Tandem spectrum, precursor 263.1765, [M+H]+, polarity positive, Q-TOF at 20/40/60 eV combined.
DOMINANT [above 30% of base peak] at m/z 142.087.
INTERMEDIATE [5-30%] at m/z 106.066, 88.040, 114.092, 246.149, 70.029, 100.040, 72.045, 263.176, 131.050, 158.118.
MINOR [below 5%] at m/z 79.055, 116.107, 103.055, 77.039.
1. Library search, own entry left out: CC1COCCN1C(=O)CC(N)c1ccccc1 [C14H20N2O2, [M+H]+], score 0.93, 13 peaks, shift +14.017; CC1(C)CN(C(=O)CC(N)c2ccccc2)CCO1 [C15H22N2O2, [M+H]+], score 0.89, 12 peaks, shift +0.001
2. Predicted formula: C15H22N2O2
3. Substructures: amide, primary amine, benzene ring, morpholine
4. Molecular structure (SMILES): CCC1COCCN1C(=O)CC(N)c1ccccc1
